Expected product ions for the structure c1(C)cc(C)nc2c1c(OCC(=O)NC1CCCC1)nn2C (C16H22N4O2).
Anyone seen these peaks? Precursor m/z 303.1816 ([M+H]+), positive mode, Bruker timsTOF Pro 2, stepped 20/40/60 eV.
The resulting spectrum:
106.066 / 6 (C7H8N+); 107.073 / 8 (C7H9N+); 120.062 / 3; 121.089 / 2; 134.069 / 3; 163.075 / 37; 177.090 / 5; 178.099 / 90 (C9H12N3O+); 190.098 / 6 (C10H12N3O+); 218.094 / 4 (C11H12N3O2+); 303.183 / 100 (C16H23N4O2+)
CCS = 179.8
